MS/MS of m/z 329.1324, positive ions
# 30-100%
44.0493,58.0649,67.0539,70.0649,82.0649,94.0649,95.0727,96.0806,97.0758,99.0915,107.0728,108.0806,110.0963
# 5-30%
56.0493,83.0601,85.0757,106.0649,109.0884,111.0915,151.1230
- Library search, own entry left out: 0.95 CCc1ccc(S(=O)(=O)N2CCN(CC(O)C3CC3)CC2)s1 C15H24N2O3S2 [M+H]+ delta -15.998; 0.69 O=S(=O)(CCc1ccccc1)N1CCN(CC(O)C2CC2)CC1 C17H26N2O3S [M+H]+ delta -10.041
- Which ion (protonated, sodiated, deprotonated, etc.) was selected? [M+H]+
- Formulas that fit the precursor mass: C9H22FN6O2PS (+1.4 ppm), C15H21FN2O3S (-1.7 ppm), C18H20N2O2S (+1.8 ppm), C16H22FO4P (+3.5 ppm); 28 CHNOPSFCl formulas within 5 ppm
- What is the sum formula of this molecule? C15H21FN2O3S
- Write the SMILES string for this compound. O=S(=O)(c1cccc(F)c1)N1CCN(CC(O)C2CC2)CC1
- MS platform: Orbitrap ID-X
- CE: 60% (normalized)
